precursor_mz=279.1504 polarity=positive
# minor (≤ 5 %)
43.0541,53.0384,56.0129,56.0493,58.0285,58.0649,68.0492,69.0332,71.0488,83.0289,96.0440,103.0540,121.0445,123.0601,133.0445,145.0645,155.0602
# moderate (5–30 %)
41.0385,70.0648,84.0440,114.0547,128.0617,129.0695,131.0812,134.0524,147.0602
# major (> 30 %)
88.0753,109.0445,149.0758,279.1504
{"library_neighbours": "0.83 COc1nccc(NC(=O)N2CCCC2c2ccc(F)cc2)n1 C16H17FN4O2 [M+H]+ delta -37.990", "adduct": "[M+H]+", "candidate_formulas": "C15H19FN2O2 (+0.2 ppm), C16H23O2P (-1.6 ppm), C17H23ClO (-2.2 ppm); 8 CHNOPSFCl formulas within 5 ppm", "formula": "C15H19FN2O2", "diagnostic_ions": "109.0445 = fluorobenzyl", "smiles": "O=C(NC1CC(c2ccccc2F)C1)N1CC(CO)C1", "instrument": "Orbitrap ID-X", "collision_energy": "merged NCE 20/30/60"}
